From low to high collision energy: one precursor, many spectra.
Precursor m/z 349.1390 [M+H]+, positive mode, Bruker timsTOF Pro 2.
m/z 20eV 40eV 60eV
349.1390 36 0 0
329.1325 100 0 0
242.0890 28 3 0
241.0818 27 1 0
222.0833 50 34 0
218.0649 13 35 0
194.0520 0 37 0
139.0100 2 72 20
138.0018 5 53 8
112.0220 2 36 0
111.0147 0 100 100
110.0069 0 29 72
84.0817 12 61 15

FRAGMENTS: 329.1325 C18H21N2O2S+, 242.0890 C11H15FN2OS+, 241.0818 C11H14FN2OS+, 112.0220 C5H6NS+, 84.0817 C5H10N+
FORMULA: C18H21FN2O2S
SMILES: Cc1ccc(OCc2nc(CC(=O)NCC3(CF)CC3)cs2)cc1
